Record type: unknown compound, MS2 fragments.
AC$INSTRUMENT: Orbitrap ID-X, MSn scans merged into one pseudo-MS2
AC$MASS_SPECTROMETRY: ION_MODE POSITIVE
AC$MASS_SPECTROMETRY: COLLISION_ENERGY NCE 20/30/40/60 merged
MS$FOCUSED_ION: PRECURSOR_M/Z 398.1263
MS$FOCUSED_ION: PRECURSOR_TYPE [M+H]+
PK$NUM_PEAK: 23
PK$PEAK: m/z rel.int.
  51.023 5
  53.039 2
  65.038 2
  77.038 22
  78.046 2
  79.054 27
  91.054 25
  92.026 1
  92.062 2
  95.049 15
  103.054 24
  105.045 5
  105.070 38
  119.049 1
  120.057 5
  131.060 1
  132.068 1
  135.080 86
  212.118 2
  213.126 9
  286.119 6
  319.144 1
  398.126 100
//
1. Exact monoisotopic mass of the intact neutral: 397.1193
2. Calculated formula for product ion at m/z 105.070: C8H9+
3. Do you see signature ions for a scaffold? 91.054 = benzyl/tropylium; 77.038 = phenyl
4. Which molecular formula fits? C21H20ClN3O3
5. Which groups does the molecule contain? lactam; methoxy; urea; benzene ring; aryl chloride
6. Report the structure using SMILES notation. COc1ccc(CCN2CC3=C(C2=O)C(c2ccccc2Cl)NC(=O)N3)cc1
